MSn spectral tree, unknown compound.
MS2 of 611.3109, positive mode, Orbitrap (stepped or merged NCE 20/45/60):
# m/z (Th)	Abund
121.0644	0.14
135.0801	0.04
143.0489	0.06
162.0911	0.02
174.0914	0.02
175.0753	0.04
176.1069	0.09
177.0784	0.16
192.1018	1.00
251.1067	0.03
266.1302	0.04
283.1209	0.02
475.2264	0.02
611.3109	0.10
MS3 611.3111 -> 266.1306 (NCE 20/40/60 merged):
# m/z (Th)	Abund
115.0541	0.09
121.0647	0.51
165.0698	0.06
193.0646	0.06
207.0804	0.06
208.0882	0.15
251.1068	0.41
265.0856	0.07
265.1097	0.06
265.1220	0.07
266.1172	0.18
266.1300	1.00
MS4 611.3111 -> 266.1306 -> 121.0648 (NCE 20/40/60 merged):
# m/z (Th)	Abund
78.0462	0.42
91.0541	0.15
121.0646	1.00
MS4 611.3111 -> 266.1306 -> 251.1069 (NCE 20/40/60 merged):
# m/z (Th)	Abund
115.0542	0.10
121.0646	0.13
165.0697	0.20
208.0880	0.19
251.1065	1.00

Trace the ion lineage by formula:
C37H43N2O6+ -(C19H25N2O4)-> C18H18O2+ -(C10H9O)-> C8H9O+
C37H43N2O6+ -(C19H25N2O4)-> C18H18O2+ -(CH3)-> C17H15O2+
ADDUCT: [M+H]+
FORMULA: C37H42N2O6
CLASS: Isoquinolines and derivatives / Benzylisoquinolines
SMILES: COc1ccc(CC2c3cc(Oc4cc(CC5c6cc(O)c(OC)cc6CCN5C)ccc4O)c(OC)cc3CCN2C)cc1
NAME: Isoliensinine
